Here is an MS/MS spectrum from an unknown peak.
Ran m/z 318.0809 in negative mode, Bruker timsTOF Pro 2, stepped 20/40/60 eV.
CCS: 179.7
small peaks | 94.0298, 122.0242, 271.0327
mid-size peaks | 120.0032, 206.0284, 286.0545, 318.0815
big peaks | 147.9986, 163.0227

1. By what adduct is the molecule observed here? [M-H]-
2. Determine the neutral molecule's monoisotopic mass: 319.0878
3. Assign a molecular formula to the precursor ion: C16H16NO4S-
4. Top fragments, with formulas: 206.0284 C10H8NO2S-; 163.0227 C9H7OS-; 147.9986 C8H4OS-
5. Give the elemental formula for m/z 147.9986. C8H4OS-
6. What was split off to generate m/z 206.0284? C6H8O2
7. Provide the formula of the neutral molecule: C16H17NO4S
8. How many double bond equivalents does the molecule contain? 9
9. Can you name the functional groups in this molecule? ester, amide, methoxy, benzene ring, thiophene
10. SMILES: COC(=O)CC1(NC(=O)c2cc3ccc(OC)cc3s2)CC1
